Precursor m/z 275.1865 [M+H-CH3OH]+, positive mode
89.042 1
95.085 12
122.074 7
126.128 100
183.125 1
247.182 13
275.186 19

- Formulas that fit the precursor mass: C16H26N4O2 (-0.5 ppm), C16H34OS2 (+1.1 ppm), C16H31FO2S (+8.4 ppm); 12 CHNOPSFCl formulas within 10 ppm
- Which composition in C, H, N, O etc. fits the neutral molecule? C16H26N4O2
- Which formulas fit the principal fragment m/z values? 126.128 C8H16N+; 95.085 C7H11+
- Compound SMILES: COC1(C)CC(N(C)C(=O)C2CCc3[nH]nnc3C2)C1(C)C
- Instrument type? Bruker timsTOF Pro 2
- Energy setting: 20 eV
- CCS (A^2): 167.8
